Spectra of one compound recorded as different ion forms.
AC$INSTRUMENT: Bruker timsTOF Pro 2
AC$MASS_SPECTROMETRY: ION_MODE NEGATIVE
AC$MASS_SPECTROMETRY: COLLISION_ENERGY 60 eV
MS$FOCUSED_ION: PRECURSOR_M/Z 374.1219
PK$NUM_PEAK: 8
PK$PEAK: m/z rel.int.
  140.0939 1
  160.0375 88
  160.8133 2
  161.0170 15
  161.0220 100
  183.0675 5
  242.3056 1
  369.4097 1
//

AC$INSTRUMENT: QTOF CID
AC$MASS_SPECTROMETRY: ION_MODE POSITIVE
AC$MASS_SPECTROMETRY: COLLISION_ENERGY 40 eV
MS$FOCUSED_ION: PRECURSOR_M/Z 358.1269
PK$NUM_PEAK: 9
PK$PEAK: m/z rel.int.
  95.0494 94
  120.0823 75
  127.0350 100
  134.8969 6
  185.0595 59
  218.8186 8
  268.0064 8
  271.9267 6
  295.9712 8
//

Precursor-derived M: 375.1292 from 374.1219 as [M-H]-, 375.1302 from 358.1269 as [M+H-H2O]+.
formula	C17H20F3NO5
fragments	from the [M+H-H2O]+ precursor, 127.0350 C7H5F2+; 95.0494 C6H7O+
smiles	O=C(COc1ccccc1C(F)(F)F)NCC(C(=O)O)C1CCOCC1
